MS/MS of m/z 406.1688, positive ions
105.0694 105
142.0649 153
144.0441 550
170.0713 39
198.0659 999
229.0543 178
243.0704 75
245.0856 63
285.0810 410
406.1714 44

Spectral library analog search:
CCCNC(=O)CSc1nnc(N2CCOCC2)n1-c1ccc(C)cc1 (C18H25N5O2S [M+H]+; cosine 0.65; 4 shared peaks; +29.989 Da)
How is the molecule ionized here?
[M+H]+
Candidate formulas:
C10H23F3N9O3P (+0.4 ppm), C22H23N5OS (-2.0 ppm), C18H26ClF2N3O3 (-3.8 ppm); 58 CHNOPSFCl formulas within 5 ppm
Formula:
C22H23N5OS
Precursor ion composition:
C22H24N5OS+
Fragment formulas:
285.0810 C14H13N4OS+, 245.0856 C12H13N4S+, 243.0704 C12H11N4S+, 229.0543 C11H9N4S+, 142.0649 C10H8N+, 105.0694 C8H9+
Degree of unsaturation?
14
Any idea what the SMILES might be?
CCn1c(SCC(=O)NCCc2ccccc2)nnc1-c1c[nH]c2ccccc12
Instrument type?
Orbitrap ID-X
CE:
45% (normalized)
